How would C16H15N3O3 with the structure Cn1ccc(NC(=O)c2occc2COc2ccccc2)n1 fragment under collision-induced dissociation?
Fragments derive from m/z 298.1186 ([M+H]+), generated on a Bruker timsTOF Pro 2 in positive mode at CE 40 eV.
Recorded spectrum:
mass;Int.;ion
81.0341;0.06;C5H5O+
108.0563;0.22;C5H6N3+
124.0511;0.30;C5H6N3O+
131.0608;0.03;
135.0560;0.03;
136.0511;1.00;
148.0876;0.05;C8H10N3+
158.0720;0.03;C9H8N3+
160.0424;0.08;
176.0829;0.19;C9H10N3O+
186.0673;0.16;C10H8N3O+
187.0513;0.06;C10H7N2O2+
189.0541;0.07;
204.0776;0.31;C10H10N3O2+
